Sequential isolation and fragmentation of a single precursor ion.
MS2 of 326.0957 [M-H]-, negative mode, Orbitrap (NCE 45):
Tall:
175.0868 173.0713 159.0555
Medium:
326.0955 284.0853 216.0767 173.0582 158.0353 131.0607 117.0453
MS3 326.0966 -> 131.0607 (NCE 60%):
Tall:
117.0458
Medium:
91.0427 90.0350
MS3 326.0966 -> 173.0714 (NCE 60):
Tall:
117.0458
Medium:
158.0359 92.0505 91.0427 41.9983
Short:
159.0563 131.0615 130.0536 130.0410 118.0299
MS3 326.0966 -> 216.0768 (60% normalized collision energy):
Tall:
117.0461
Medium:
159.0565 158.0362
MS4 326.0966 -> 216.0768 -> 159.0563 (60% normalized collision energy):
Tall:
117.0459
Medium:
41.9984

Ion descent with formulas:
C17H16N3O2S- -(C9H9NO2S)-> C8H7N2-
C17H16N3O2S- -(C7H7NOS)-> C10H9N2O-
C17H16N3O2S- -(C6H6S)-> C11H10N3O2- -(C2H3NO)-> C9H7N2O-
Assigned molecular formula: C17H17N3O2S
Deduced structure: CC(=O)Nc1ccc(C2=NN(C(C)=O)C(c3cccs3)C2)cc1
